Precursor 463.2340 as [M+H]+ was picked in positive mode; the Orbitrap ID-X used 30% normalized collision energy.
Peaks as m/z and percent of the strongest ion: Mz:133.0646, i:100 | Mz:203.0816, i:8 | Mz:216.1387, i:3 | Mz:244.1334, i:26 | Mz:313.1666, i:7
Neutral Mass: 462.2267
Candidate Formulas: C26H30N4O4 (0.0 ppm), C19H36ClN6O3P (-1.7 ppm), C24H35N2O5P (-3.5 ppm); 85 CHNOPSFCl formulas within 5 ppm
Formula: C26H30N4O4
Fragments: 244.1334 C15H18NO2+; 203.0816 C11H11N2O2+; 133.0646 C9H9O+
Smiles: Cc1cc(C)cc(C(=O)N2CCCC(C(=O)NCc3cccc(C4(C)NC(=O)NC4=O)c3)C2)c1
